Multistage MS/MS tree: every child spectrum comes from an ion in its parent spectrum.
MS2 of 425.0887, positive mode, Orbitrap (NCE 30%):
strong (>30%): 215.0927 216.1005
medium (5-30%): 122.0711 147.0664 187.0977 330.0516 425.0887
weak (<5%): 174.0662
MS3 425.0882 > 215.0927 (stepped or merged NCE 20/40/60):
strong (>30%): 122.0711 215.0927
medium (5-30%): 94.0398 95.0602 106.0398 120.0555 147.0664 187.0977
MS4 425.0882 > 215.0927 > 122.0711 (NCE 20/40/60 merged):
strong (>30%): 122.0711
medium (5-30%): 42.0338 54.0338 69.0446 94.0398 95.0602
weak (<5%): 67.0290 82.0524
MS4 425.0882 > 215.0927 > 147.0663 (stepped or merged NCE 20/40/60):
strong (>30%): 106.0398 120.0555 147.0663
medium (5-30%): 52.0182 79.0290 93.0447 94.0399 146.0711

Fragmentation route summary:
C18H16F3N4O3S+ -(C7H5F3O2S)-> C11H11N4O+ -(C5H3NO)-> C6H8N3+
C18H16F3N4O3S+ -(C7H5F3O2S)-> C11H11N4O+ -(C4H4O)-> C7H7N4+
{"adduct": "[M+H]+", "formula": "C18H15F3N4O3S", "smiles": "O=S(=O)(NCCn1ccn2nc(-c3ccco3)cc12)c1ccc(C(F)(F)F)cc1"}
